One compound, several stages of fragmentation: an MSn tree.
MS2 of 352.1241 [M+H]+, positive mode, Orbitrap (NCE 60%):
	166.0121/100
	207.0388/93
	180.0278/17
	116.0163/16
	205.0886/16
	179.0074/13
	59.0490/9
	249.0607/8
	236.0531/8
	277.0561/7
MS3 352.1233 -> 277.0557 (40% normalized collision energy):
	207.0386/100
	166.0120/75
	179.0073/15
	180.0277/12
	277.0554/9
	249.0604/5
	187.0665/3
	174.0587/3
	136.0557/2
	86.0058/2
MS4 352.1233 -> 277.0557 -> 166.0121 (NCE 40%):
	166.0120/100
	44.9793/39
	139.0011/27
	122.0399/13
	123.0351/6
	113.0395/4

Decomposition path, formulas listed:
C15H19FN5O2S+ -(C3H9NO)-> C12H10FN4OS+
Candidate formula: C15H18FN5O2S
Annotation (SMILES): n1nc2n(c1SCC(=O)NCCOC)CCN2c1ccc(F)cc1
